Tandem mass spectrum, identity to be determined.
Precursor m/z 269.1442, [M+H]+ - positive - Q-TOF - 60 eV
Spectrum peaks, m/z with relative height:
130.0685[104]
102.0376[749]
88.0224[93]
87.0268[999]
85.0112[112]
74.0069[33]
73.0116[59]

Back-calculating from [M+H]+, 269.1442 - 1.0073 yields a neutral mass of 268.1369 Da.
10 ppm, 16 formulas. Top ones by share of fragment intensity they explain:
C9H21FN4O2S 0.0 ppm, 100%
C10H25N2O2PS -1.9 ppm, 100%
C11H25ClN2OS -2.6 ppm, 95%
C12H20N4OS +4.3 ppm, 100%
C9H24N4OS2 -8.3 ppm, 95%
Parsimony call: C12H20N4OS (+4.3 ppm, RDBE 5) beats C9H21FN4O2S, which covers the fragments equally but needs more heteroatom kinds.
Working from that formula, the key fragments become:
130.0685 C6H12NS+, loss of C6H9N3O
102.0376 C4H8NS+, loss of C8H13N3O
88.0224 C3H6NS+, loss of C9H15N3O
87.0268 C4H7S+, loss of C8H14N4O
85.0112 C4H5S+, loss of C8H16N4O
74.0069 C2H4NS+, loss of C10H17N3O
73.0116 C3H5S+, loss of C9H16N4O
Answer: C12H20N4OS, Cc1cc(NC(=O)CN2CCCSCC2)n(C)n1
